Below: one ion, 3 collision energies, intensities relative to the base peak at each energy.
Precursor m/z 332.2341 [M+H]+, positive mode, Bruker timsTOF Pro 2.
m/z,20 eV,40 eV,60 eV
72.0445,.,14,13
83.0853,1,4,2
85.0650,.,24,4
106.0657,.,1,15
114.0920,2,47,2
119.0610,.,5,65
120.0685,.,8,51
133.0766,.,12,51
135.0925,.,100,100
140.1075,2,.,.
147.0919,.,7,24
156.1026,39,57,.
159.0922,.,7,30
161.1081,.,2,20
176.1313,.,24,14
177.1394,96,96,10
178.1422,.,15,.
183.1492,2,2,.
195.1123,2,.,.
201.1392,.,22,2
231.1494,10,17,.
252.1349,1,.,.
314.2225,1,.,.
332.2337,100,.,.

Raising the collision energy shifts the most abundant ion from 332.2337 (C19H30N3O2+) to 135.0925 (C8H11N2+).
Q: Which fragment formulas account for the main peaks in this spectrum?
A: 231.1494 C14H19N2O+, 201.1392 C13H17N2+, 177.1394 C11H17N2+, 176.1313 C11H16N2+, 161.1081 C10H13N2+, 159.0922 C10H11N2+, 156.1026 C8H14NO2+, 147.0919 C9H11N2+
Q: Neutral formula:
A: C19H29N3O2
Q: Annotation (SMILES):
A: CC1CCN(C)c2ccccc2N1C(=O)CCNC(=O)C(C)(C)C
